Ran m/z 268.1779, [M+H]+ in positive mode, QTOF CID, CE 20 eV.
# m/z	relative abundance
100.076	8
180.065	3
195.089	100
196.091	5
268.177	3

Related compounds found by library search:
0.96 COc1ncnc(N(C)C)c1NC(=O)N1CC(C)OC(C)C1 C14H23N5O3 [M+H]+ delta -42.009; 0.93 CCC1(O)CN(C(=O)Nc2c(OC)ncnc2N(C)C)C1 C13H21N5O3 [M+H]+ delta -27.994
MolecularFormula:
C12H21N5O2
What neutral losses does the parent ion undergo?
C4H11N (diethylamine) to 195.089
Proposed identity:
1-[4-(dimethylamino)-6-methoxypyrimidin-5-yl]-3,3-diethylurea
Deduced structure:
CCN(CC)C(=O)Nc1c(OC)ncnc1N(C)C
